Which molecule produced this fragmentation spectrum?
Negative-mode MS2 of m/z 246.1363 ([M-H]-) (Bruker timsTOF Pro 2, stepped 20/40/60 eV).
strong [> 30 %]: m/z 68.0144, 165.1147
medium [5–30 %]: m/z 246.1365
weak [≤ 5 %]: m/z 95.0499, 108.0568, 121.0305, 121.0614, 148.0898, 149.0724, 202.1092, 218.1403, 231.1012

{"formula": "C12H17N5O", "groups": "tertiary amine; piperidine", "smiles": "Cc1nc(C2CCCCN2Cc2ccon2)n[nH]1", "name": "2-(5-methyl-1H-1,2,4-triazol-3-yl)-1-[(1,2-oxazol-3-yl)methyl]piperidine"}
